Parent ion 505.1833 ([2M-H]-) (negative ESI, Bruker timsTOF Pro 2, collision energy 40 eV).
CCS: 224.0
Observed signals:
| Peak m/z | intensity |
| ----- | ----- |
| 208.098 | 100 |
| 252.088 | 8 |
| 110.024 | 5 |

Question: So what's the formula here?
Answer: C12H15NO5
Question: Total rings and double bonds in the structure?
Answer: 6
Question: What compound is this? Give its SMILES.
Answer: O=C(O)c1ccc(C(=O)NCC2CCCOC2)o1
